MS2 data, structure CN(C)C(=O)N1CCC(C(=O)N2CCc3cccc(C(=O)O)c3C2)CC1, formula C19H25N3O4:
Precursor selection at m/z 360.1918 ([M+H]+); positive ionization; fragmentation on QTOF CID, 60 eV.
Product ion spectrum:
67.055(0.05)
72.045(0.07)
91.055(0.10)
103.054(0.06)
105.070(0.09)
115.055(0.45)
117.070(0.32)
130.066(0.05)
133.065(0.07)
140.050(0.05)
142.065(0.64)
143.049(0.05)
149.060(0.04)
158.061(0.05)
160.076(1.00)
161.060(0.11)
176.071(0.15)
178.087(0.05)
204.066(0.15)
272.129(0.07)
CCS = 185.4
